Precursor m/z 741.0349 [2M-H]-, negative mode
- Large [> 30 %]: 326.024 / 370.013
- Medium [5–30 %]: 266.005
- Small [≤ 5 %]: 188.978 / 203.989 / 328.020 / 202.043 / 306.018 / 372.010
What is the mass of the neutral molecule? 371.0206
Give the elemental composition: C13H13ClF3NO4S
Report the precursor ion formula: C26H25Cl2F6N2O8S2-
Which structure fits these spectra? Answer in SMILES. Cc1ccc(Cl)cc1S(=O)(=O)N1CCC(C(=O)O)(C(F)(F)F)C1
Instrument: Bruker timsTOF Pro 2
Which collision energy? stepped 20/40/60 eV
Collision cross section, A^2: 234.4
